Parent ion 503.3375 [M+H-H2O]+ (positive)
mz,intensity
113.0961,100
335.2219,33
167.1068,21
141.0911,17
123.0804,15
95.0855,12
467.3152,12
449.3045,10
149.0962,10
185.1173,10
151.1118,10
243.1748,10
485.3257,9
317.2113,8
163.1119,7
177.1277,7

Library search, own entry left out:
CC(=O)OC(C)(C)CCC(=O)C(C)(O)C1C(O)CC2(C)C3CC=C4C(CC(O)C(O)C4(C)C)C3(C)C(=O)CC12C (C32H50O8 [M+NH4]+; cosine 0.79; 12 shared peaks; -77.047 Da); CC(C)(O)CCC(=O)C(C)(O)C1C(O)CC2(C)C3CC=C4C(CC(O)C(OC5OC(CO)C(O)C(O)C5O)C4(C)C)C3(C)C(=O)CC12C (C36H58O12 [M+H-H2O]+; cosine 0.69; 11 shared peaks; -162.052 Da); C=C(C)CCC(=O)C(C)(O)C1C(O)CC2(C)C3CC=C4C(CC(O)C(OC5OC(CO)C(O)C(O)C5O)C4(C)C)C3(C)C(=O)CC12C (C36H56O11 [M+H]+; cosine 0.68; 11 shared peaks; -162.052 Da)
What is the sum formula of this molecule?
C30H48O7
Note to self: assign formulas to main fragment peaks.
335.2219 C20H31O4+, 167.1068 C10H15O2+, 113.0961 C7H13O+
Which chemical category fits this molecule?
Lipids and lipid-like molecules / Steroids and steroid derivatives
Natural-product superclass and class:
Terpenoids; Triterpenoids
What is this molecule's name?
Cucurbitacin IIb
SMILES:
CC(C)(O)CCC(=O)C(C)(O)C1C(O)CC2(C)C3CC=C4C(CC(O)C(O)C4(C)C)C3(C)C(=O)CC12C
Family-level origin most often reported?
Cucurbitaceae
Instrument:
Orbitrap ID-X
Collision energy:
NCE 30%
